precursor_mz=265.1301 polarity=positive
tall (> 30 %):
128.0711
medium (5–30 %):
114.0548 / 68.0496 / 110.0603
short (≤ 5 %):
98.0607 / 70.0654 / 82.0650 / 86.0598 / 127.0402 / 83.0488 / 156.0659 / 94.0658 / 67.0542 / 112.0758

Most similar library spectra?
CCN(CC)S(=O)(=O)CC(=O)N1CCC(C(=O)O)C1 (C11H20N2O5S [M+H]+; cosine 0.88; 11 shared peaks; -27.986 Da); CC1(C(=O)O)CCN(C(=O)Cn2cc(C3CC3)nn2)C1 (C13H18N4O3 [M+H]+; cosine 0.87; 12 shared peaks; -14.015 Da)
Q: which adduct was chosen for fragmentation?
[M+H]+
Neutral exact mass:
264.1222
Which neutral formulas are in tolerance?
C12H16N4O3 (+2.2 ppm), C10H18F2N4S (+3.0 ppm), C12H24O2S2 (+4.0 ppm), C10H13FN8 (-7.2 ppm), C12H19ClF2N2 (+8.9 ppm); 12 CHNOPSFCl formulas within 10 ppm
Q: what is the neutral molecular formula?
C12H16N4O3
Translate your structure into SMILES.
O=C(O)C1CCN(C(=O)Cn2cc(C3CC3)nn2)C1
Name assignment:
1-[2-(4-cyclopropyl-1H-1,2,3-triazol-1-yl)acetyl]pyrrolidine-3-carboxylic acid
Instrument:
Bruker timsTOF Pro 2
CE:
40 eV
Collision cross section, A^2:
163.0
